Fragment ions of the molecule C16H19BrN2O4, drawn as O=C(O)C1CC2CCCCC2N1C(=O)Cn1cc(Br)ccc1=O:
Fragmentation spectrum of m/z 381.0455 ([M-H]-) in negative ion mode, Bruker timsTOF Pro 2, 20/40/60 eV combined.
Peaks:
strong (>30%): 78.920 [Br-] 168.104 [C9H14NO2-] 171.941 [C5H3BrNO-] 381.046 [C16H18BrN2O4-]
Collision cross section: 182.5
